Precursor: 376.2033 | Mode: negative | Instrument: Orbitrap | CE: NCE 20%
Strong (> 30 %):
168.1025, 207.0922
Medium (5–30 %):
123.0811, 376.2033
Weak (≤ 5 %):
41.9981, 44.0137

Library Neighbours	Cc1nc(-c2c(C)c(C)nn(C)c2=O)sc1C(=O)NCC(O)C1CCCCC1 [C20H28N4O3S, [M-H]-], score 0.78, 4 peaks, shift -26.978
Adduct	[M-H]-
Formula	C23H27N3O2
Fragments	207.0922 C14H11N2-, 168.1025 C9H14NO2-, 123.0811 C8H11O-, 44.0137 CH2NO-, 41.9981 CNO-
Diagnostic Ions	41.9981 = cyanate
Smiles	O=C(NC1CCCCCC1CO)C(c1ccccc1)n1cnc2ccccc21
